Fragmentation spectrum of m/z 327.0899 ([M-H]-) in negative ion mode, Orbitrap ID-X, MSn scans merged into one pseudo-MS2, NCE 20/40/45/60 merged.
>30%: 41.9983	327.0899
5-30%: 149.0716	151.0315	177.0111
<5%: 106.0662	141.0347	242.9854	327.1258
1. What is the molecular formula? C18H17ClN2O2
2. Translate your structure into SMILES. Cc1ccc(NC(=O)C2CC2c2ccc(Cl)cc2)cc1C(N)=O
